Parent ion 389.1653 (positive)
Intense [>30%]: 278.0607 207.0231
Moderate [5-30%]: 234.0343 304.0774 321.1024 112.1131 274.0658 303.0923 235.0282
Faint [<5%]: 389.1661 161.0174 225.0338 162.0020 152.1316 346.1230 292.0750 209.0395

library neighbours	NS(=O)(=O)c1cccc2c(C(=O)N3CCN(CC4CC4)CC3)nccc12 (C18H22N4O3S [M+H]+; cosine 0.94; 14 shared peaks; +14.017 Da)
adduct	[M+H]+
candidate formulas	C24H21FN2O2 (-1.8 ppm), C19H24N4O3S (+2.9 ppm), C18H28O7S (+6.3 ppm), C14H29ClN2O8 (-8.3 ppm), C17H29ClF3O2P (+8.9 ppm); 111 CHNOPSFCl formulas within 10 ppm
formula	C19H24N4O3S
fragments	321.1024 C14H17N4O3S+, 303.0923 C14H15N4O2S+, 278.0607 C12H12N3O3S+, 274.0658 C13H12N3O2S+, 112.1131 C7H14N+
smiles	NS(=O)(=O)c1cccc2c(C(=O)N3CCN(C4CCCC4)CC3)nccc12
instrument	Bruker timsTOF Pro 2
collision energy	40 eV
ccs	193.5
